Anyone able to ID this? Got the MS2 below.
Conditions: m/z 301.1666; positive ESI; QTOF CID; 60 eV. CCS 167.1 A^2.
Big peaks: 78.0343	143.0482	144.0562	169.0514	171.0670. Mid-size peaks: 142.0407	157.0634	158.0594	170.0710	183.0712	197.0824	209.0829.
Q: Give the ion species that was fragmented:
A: [M+H]+
Q: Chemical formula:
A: C16H20N4O2
Q: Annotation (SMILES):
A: N#Cc1c(N2CCC(OCCCO)CC2)nc2ccccn12
